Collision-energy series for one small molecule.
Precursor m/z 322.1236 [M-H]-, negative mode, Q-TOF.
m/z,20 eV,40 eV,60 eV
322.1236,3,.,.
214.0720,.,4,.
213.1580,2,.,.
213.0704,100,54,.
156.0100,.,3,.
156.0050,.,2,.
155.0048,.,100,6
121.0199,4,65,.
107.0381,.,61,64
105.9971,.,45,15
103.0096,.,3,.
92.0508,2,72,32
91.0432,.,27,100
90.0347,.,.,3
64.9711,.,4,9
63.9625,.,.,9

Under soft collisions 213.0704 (C9H13N2O2S-) leads; under hard collisions 91.0432 (C6H5N-) leads.
1. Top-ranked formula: C15H21N3O3S
2. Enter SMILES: Cc1noc(C)c1CNc1ccc(S(=O)(=O)NC(C)C)cc1
